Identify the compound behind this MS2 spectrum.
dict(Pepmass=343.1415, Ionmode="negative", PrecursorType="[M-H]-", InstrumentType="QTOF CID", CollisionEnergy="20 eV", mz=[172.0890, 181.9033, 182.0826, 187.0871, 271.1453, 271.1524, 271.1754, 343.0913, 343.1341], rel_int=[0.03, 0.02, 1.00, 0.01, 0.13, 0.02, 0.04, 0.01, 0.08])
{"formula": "C17H20N4O4", "groups": "carboxylic acid; amide; benzene ring", "smiles": "Cc1cccc(-n2cc(C(=O)N(CC(=O)O)C3CCOCC3)nn2)c1"}
